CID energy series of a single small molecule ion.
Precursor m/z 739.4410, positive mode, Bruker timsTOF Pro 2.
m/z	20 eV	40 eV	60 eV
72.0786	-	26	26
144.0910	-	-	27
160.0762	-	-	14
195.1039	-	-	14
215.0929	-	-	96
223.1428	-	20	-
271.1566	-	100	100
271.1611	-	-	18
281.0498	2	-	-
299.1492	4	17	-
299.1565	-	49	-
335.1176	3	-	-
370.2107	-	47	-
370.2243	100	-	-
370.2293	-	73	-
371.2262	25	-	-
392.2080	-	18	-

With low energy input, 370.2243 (C20H28N5O2+) is the prominent product ion; with high energy input, 271.1566 (C15H19N4O+) is.
Which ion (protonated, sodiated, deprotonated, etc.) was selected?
[2M+H]+
Fragment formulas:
370.2243 C20H28N5O2+, 299.1492 C16H19N4O2+, 271.1566 C15H19N4O+, 215.0929 C11H11N4O+, 160.0762 C10H10NO+
Formula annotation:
C20H27N5O2
2D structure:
CC(C)(C)n1cc(C(=O)NC(Cc2ccccc2)C(=O)N2CCCC2)nn1
Library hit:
1-tert-butyl-N-[1-oxo-3-phenyl-1-(pyrrolidin-1-yl)propan-2-yl]-1H-1,2,3-triazole-4-carboxamide
